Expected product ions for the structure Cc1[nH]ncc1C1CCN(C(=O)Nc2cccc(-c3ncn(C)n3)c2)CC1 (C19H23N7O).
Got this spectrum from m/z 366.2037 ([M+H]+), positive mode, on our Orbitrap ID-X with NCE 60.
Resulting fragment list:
Intense [over 30%]: 56.0494 [C3H6N+],84.0807 [C5H10N+],95.0603 [C5H7N2+],201.0772 [C10H9N4O+] | Moderate [5 to 30%]: 42.0338 [C2H4N+],55.0542 [C4H7+],57.0447 [C2H5N2+],67.0541 [C5H7+],83.0603 [C4H7N2+],107.0603 [C6H7N2+],121.0760 [C7H9N2+],145.0397 [C8H5N2O+],149.1073 [C9H13N2+],164.0819 [C8H10N3O+] | Faint [up to 5%]: 135.0916 [C8H11N2+],166.1339 [C9H16N3+]
